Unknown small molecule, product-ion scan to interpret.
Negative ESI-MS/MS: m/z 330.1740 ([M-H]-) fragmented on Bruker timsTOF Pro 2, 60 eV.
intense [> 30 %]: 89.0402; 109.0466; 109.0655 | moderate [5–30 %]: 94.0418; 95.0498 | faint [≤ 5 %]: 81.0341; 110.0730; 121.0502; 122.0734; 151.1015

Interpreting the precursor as [M-H]- gives M = 330.1740 + 1.0073, i.e. 331.1813 Da.
Against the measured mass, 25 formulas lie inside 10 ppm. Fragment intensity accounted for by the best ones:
C17H22FN5O +1.3 ppm, 100%
C14H23F2N5O2 -2.1 ppm, 100%
C15H27FN3O2P -3.7 ppm, 100%
C16H27ClFN3O -4.2 ppm, 100%
C16H26FNO5 +5.4 ppm, 100%
Explained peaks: C17H22FN5O ties C14H23F2N5O2. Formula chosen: C17H22FN5O (+1.3 ppm, RDBE 9).
Product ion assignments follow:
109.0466 C7H6F-, loss of C10H15N5O
89.0402 C7H5-, loss of C10H16FN5O
Putative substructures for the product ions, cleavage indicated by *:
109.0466 *c1ccc(C)c(F)c1
89.0402 *c1ccc(C)c(*)c1
Result: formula C17H22FN5O, SMILES CCc1nc(CN2CCN(C(=O)c3ccc(C)c(F)c3)CC2)n[nH]1
